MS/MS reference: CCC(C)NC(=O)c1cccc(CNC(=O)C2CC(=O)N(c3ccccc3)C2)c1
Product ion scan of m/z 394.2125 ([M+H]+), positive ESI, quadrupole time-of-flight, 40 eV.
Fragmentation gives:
mz,intensity
106.0653,22
119.0495,19
190.1231,3
194.0967,6
204.0810,5
216.0658,2
222.0918,100
321.1250,4
Collision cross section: 191.9
